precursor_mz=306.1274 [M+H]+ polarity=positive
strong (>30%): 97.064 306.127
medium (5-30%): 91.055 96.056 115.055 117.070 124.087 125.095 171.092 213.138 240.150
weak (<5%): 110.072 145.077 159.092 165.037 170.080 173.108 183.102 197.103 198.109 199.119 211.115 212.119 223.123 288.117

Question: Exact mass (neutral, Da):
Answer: 305.1198
Question: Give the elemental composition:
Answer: C15H19N3O2S
Question: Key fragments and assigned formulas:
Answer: 124.087 C6H10N3+; 117.070 C9H9+; 115.055 C9H7+; 96.056 C4H6N3+; 91.055 C7H7+
Question: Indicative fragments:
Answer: 91.055 = benzyl/tropylium
Question: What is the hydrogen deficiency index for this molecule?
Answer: 8
Question: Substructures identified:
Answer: sulfonamide, benzene ring, pyrazole
Question: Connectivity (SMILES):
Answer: CCCc1cc(NS(=O)(=O)c2ccc3c(c2)CCC3)n[nH]1
Question: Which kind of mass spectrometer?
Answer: Bruker timsTOF Pro 2
Question: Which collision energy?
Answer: 20/40/60 eV combined
Question: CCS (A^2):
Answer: 177.9
